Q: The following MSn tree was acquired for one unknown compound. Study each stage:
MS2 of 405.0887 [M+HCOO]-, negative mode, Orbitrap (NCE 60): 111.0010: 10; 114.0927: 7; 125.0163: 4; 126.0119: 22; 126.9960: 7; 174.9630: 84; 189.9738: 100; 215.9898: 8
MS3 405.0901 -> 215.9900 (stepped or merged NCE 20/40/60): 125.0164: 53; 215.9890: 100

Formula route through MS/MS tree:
C16H22ClN2O6S- -(C8H15NO4)-> C8H7ClNO2S-
Question: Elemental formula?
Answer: C15H21ClN2O4S
Question: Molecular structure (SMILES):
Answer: CC(NS(=O)(=O)c1ccc(Cl)cc1)C(=O)NCC1(O)CCCC1
